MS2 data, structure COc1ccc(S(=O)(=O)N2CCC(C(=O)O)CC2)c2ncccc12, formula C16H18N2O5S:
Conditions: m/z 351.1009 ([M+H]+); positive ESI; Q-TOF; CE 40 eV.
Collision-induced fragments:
**W [0-5%]** 240.033	206.027	143.037
**M [5-30%]** 222.022	146.060
**S [30-100%]** 174.055	158.060
